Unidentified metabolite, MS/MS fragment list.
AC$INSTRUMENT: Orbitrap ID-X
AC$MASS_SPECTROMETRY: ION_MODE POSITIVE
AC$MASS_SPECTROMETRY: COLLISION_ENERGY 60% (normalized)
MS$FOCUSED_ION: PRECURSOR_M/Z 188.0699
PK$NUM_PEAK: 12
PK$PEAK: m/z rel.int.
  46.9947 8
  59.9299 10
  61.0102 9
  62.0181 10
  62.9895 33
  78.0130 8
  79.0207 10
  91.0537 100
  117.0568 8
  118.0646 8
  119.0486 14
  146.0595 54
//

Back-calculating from [M+H-H2O]+, 188.0699 + 17.0033 yields a neutral mass of 205.0732 Da.
The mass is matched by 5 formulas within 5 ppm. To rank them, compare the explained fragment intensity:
C11H11NO3 -3.4 ppm, 68%
C5H12N5O2P +1.6 ppm, 31%
C6H12ClN5O +0.7 ppm, 0%
C6H11F4NO2 +2.9 ppm, 0%
Looks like C11H11NO3 is the answer: fragments fit, -3.4 ppm, RDBE 7.
Product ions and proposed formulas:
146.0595 C9H8NO+, loss of C2H2O
119.0486 C8H7O+, loss of C3H3NO
118.0646 C8H8N+, loss of C3H2O2
117.0568 C8H7N+, loss of C3H3O2
91.0537 C7H7+, loss of C4H3NO2; benzyl/tropylium
Result: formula C11H11NO3, SMILES O=C(O)CCN1Cc2ccccc2C1=O
Any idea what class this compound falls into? Organoheterocyclic compounds / Isoindoles and derivatives
